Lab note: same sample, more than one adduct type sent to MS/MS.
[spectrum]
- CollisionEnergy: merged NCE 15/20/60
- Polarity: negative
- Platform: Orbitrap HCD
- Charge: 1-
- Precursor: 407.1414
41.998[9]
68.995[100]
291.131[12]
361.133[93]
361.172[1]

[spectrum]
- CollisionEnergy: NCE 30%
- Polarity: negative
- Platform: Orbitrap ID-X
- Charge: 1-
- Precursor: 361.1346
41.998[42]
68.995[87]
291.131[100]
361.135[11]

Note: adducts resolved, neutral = 362.1432 from 407.1414 as [M+HCOO]-, 362.1419 from 361.1346 as [M-H]-.
Formula: C14H20F6N2O2. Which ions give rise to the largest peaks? from the [M-H]- precursor, 291.131 C13H18F3N2O2-, 41.998 CNO-. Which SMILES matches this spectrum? CC1(C)CC(NC(=O)C(F)(F)F)CC(C)(CNC(=O)C(F)(F)F)C1.
